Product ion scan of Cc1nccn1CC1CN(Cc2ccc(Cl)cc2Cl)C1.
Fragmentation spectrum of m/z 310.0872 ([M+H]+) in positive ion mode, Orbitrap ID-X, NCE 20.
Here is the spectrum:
peak(310.0872, 1000)  peak(228.0342, 48)  peak(158.9762, 180)  peak(123.0915, 77)
